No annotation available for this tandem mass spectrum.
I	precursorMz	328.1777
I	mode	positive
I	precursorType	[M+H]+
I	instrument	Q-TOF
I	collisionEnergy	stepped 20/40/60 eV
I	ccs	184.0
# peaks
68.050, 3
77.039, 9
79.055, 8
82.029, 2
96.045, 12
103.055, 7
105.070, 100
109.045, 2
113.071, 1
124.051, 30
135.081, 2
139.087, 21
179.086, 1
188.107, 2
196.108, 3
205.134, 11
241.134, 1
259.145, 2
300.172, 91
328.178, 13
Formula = C17H21N5O2
Smiles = Cc1ccc(CN2CCC(NC(=O)Cc3cnnn3C)C2=O)cc1
